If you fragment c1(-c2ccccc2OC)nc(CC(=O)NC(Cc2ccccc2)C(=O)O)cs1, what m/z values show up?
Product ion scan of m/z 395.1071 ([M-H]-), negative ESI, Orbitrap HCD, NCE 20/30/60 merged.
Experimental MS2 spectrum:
MZ	Relative intensity	annotation
70.9953	23
72.0083	122	C2H2NO2-
118.0288	25
147.0439	325	C9H7O2-
164.0702	999	C9H10NO2-
395.1050	93	C21H19N2O4S-
